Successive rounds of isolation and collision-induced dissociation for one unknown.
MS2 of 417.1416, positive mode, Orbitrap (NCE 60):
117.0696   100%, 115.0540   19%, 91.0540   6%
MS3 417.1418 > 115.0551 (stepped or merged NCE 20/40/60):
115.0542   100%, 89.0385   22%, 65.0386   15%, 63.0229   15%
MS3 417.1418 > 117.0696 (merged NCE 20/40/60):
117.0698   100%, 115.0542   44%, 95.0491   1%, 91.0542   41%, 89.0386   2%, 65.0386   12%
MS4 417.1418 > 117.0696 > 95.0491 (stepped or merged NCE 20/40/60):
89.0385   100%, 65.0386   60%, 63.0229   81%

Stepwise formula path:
C20H25N4O2S2+ -(C11H18N4O2S2)-> C9H7+
C20H25N4O2S2+ -(C11H16N4O2S2)-> C9H9+
Question: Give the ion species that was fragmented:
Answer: [M+H]+
Question: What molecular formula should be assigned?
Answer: C20H24N4O2S2
Question: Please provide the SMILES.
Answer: NS(=O)(=O)c1ccc(NC(=S)N2CCN(CC=Cc3ccccc3)CC2)cc1
